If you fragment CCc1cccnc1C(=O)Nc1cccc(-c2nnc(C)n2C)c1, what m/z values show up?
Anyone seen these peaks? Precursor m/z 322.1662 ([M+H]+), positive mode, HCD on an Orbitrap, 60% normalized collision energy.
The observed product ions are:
# Product m/z,Intensity,annotation
56.0492,5,
78.0334,3,C5H4N+
79.0538,8,C6H7+
95.0487,2,
96.0440,9,
106.0648,100,C7H8N+
108.0804,2,C7H10N+
159.0551,3,
215.0929,39,C11H11N4O+
